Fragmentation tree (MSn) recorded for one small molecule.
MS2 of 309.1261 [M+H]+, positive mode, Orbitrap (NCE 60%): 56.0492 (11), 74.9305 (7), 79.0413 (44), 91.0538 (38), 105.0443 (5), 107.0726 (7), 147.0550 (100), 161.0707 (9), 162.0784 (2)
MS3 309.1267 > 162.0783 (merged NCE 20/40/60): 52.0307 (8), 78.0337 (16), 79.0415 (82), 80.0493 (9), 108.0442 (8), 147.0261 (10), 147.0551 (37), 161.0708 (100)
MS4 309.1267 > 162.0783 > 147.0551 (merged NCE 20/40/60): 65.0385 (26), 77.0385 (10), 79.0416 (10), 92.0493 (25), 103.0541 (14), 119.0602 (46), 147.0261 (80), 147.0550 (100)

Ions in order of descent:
C15H21N2O3S+ -(C6H11O2S)-> C9H10N2O+ -(CH3)-> C8H7N2O+
- Elemental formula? C15H20N2O3S
- Give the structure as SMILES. O=S(=O)(C1CCCCC1)C1CN(C(=O)c2cccnc2)C1
